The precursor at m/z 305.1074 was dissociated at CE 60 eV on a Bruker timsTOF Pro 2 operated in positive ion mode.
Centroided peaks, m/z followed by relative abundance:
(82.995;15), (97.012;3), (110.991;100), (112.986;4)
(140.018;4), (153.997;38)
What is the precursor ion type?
[M+H]+
Neutral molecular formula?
C14H16N4O2S
Suggested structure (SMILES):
NC(=O)c1ccc(C(=O)N2CCCC2Cn2cccn2)s1
